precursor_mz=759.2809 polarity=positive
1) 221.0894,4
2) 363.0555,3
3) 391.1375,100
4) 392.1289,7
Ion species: [2M+Na]+. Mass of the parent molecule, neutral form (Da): 368.1460. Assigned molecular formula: C17H19F3N4O2. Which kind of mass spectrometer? Bruker timsTOF Pro 2. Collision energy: 60 eV. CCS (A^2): 262.2.
